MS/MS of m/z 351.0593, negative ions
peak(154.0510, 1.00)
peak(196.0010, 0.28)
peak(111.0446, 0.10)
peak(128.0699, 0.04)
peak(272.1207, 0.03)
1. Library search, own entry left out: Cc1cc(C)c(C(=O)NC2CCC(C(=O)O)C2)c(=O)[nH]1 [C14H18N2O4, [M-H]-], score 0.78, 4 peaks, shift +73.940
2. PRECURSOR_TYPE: [M-H]-
3. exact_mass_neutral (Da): 352.0664
4. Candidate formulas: C14H16N4O3S2 (+0.6 ppm), C25H8N2O (+8.3 ppm), C8H16ClF3N6O2S (-8.6 ppm); 139 CHNOPSFCl formulas within 10 ppm
5. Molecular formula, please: C14H16N4O3S2
6. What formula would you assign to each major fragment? 196.0010 C7H6N3S2-; 154.0510 C7H8NO3-; 111.0446 C6H7O2-
7. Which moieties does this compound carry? carboxylic acid; urea; thiophene
8. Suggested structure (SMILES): Cc1ccsc1-c1nsc(NC(=O)NC2CCC(C(=O)O)C2)n1
9. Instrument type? Bruker timsTOF Pro 2
10. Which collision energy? 20 eV
11. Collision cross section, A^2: 195.3
